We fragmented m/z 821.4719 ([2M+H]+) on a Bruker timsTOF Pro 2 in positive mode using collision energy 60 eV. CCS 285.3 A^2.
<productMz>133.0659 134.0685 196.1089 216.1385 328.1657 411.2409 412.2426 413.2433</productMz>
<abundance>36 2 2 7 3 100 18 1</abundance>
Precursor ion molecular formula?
C46H61N8O6+
Top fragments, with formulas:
411.2409 C23H31N4O3+; 216.1385 C14H18NO+; 133.0659 C9H9O+
Elemental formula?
C23H30N4O3
Please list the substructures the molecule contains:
amide, alcohol, aniline nitrogen, benzene ring, piperidine
Predicted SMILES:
Cc1cccc(C(=O)N2CCCC(n3ncc(N4CCC(O)CC4)cc3=O)C2)c1C
